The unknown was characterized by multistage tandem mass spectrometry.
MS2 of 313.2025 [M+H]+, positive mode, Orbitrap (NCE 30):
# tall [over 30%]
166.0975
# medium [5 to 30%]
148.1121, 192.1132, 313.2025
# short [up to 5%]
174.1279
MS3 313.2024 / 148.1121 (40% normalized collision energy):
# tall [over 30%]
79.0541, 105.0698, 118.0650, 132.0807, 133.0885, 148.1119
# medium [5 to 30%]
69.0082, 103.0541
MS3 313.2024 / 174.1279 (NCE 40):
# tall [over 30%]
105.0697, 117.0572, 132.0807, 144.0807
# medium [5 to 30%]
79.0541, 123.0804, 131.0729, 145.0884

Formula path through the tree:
C18H25N4O+, minus C8H11N3O gives C10H14N+
C18H25N4O+, minus C6H9N3O gives C12H16N+
Empirical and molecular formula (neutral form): C18H24N4O. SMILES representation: Cc1ccc(C)c(N2CCN(c3nc(=O)c(C)c(C)[nH]3)CC2)c1.
